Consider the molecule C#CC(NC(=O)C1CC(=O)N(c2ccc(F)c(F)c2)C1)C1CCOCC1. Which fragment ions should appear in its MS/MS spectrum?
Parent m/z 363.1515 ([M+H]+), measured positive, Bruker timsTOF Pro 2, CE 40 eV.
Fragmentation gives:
	(142.047, 100)
	(196.058, 14)
	(77.039, 8)
	(91.055, 7)
	(168.062, 5)
	(93.070, 5)
	(83.049, 5)
	(140.031, 4)
	(123.081, 4)
	(79.054, 4)
	(114.027, 3)
	(95.085, 3)
CCS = 190.5
